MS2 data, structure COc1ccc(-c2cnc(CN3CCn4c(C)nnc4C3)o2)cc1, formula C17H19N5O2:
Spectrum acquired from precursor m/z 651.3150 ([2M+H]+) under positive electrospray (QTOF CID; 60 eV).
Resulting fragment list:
strong (>30%): 188.0711 [C11H10NO2+]
medium (5-30%): 133.0655 138.0906 326.1614 [C17H20N5O2+]
weak (<5%): 137.0830 [C6H9N4+] 151.0980 [C7H11N4+] 190.0860 [C11H12NO2+]
CCS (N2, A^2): 241.0
